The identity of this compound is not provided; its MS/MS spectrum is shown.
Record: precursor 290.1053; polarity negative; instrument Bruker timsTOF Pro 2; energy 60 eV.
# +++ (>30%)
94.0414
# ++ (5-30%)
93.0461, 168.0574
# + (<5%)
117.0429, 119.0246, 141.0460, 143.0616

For [M-H]- the neutral molecule weighs 290.1053 + 1.0073 = 291.1126.
A 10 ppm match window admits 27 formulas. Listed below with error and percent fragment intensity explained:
C16H13N5O +1.9 ppm, 99%
C13H14FN5O2 -2.0 ppm, 100%
C8H17N7O3S +4.2 ppm, 100%
Equal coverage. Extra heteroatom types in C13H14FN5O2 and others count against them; C16H13N5O stands (+1.9 ppm, RDBE 13).
Assigned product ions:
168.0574 C10H6N3-, loss of C6H6N2O
94.0414 C4H4N3-, loss of C12H8N2O
93.0461 C5H5N2-, loss of C11H7N3O
Match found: C16H13N5O / O=C(Nc1ccncc1)c1cccc(Nc2cnccn2)c1
